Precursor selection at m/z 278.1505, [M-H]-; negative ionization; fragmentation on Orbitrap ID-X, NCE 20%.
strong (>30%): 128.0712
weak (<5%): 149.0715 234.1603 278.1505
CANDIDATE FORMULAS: C12H23F2N3S (-1.1 ppm), C9H22ClN7O (+1.2 ppm), C14H21N3O3 (-1.8 ppm), C14H24ClF2N (+4.5 ppm); 5 CHNOPSFCl formulas within 5 ppm
FORMULA: C14H21N3O3
PRECURSOR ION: C14H20N3O3-
FRAGMENTS: 128.0712 C6H10NO2-
SMILES: Cc1nn(C)c(C)c1CC(=O)N(CC(=O)O)CC1CC1
NAME: 2-[N-(cyclopropylmethyl)-2-(1,3,5-trimethyl-1H-pyrazol-4-yl)acetamido]acetic acid
